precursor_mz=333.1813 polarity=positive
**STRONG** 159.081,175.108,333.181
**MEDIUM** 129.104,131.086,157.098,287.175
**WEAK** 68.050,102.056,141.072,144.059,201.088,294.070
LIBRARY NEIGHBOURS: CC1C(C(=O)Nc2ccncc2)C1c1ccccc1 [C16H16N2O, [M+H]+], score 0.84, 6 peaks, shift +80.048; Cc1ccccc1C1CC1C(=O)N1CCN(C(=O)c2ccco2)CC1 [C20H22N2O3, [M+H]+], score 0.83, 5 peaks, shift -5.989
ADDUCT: [M+H]+
CANDIDATE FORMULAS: C18H24N2O4 (+1.3 ppm), C13H25ClN6O2 (+3.8 ppm), C8H26Cl2N10 (+6.4 ppm); 36 CHNOPSFCl formulas within 10 ppm
FORMULA: C18H24N2O4
NEUTRAL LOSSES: CH2O2 (formic acid (or H2O + CO)) to 287.175
RDBE: 8
SMILES: Cc1ccccc1C1CC1C(=O)N1CC(O)C(N(C)CC(=O)O)C1
INSTRUMENT: Bruker timsTOF Pro 2
COLLISION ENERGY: 20 eV
CCS: 180.9
